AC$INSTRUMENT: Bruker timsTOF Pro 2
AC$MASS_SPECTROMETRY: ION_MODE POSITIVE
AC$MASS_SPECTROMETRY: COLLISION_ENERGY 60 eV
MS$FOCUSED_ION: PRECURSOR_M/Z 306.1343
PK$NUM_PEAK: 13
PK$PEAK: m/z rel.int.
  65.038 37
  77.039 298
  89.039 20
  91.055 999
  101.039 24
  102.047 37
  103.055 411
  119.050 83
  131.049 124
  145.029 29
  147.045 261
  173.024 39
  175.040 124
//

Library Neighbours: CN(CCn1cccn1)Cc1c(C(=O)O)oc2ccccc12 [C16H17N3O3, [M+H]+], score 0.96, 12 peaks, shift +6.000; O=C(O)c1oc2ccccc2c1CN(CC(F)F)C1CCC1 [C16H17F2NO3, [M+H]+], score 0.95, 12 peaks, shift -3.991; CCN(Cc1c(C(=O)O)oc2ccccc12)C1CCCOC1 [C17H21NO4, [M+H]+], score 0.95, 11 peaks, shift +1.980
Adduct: [M+H]+
Formula: C16H19NO5
Fragments: 103.055 C8H7+, 91.055 C7H7+, 77.039 C6H5+
Groups: carboxylic acid, methoxy, tertiary amine, benzene ring, morpholine, furan
Smiles: COCC1COCCN1Cc1c(C(=O)O)oc2ccccc12
